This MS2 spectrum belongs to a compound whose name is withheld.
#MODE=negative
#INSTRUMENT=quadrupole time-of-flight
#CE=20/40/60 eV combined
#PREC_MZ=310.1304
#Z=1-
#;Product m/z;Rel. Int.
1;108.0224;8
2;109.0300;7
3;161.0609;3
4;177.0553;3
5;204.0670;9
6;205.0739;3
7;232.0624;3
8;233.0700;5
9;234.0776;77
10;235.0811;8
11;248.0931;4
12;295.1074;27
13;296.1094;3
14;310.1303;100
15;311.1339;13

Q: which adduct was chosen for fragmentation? [M-H]-
What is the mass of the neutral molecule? 311.1369
Precursor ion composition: C15H20NO6-
Which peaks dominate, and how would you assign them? 295.1074 C14H17NO6-; 234.0776 C12H12NO4-; 204.0670 C11H10NO3-
Which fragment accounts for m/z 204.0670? C11H10NO3-
What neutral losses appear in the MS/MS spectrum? CH3 (a methyl radical) to 295.1074
What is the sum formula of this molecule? C15H21NO6
Rings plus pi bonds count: 6
Which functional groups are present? amide, phenol, alcohol, methoxy, benzene ring
Inferred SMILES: c1(OC)cccc(C(=O)NCC2(OCCO)CCOC2)c1O
